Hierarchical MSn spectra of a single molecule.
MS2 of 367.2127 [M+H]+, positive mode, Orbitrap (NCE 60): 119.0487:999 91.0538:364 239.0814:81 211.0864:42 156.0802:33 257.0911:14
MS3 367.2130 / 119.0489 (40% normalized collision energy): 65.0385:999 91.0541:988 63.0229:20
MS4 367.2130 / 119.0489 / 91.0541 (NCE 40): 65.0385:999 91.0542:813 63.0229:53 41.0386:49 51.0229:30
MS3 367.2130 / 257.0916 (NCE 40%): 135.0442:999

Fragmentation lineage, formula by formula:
C21H27N4O2+, minus C13H20N4O gives C8H7O+, minus CO gives C7H7+
Q: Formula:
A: C21H26N4O2
Q: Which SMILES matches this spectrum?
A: c1(NCc2cccc(C(=O)N3CCCCC3)c2)ccc(C(=O)NCC)cn1
